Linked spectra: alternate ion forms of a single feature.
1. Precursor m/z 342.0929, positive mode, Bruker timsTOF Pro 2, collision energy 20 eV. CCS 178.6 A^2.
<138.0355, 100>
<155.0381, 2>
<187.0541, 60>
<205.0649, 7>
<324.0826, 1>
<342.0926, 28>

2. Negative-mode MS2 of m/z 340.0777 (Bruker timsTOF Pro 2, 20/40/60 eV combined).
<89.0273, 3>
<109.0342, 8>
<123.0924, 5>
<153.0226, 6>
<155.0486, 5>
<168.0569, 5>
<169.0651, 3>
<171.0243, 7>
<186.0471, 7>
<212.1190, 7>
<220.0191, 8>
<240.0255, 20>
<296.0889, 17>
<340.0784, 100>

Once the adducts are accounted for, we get 341.0856 from 342.0929 as [M+H]+, 341.0850 from 340.0777 as [M-H]-.
Formula: C14H16FN3O4S
Fragments: from the [M+H]+ precursor, 187.0541 C7H11N2O2S+; 138.0355 C7H5FNO+
Smiles: CC(C)Cn1cnc(S(=O)(=O)Nc2ccc(C(=O)O)cc2F)c1
